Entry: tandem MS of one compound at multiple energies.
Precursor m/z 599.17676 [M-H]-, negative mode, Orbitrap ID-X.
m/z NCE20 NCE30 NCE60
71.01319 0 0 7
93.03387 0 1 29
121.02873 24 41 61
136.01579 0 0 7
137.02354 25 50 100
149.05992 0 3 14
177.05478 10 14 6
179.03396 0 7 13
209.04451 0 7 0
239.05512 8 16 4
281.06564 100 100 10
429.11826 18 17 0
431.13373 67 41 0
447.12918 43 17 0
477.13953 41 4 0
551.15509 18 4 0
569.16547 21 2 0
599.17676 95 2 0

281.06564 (C13H13O7-) rules the low-energy spectrum, and 137.02354 (C7H5O3-) rules the high-energy one.
Assign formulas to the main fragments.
569.16547 C29H29O12-; 551.15509 C29H27O11-; 477.13953 C23H25O11-; 447.12918 C22H23O10-; 431.13373 C22H23O9-; 429.11826 C22H21O9-; 281.06564 C13H13O7-; 239.05512 C11H11O6-
Which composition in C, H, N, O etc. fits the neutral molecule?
C30H32O13
Which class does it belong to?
Lipids and lipid-like molecules > Prenol lipids
NP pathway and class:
Terpenoids; Monoterpenoids
Structure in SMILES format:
CC12CC3(O)OC(O1)C1(COC(=O)c4ccccc4)C3CC21OC1OC(COC(=O)c2ccc(O)cc2)C(O)C(O)C1O
Name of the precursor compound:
mudanpioside C
